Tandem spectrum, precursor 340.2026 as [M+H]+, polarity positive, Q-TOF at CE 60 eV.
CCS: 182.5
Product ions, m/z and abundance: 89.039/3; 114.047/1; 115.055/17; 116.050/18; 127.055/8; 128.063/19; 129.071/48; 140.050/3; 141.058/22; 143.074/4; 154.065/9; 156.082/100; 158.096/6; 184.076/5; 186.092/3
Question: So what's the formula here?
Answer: C20H25N3O2
Question: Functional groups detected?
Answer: amide, benzene ring, pyridine, piperidine
Question: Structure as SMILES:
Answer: C1CC(NC(=O)CC)CN(C(=O)c2cc3cc(C)ccc3nc2C)C1
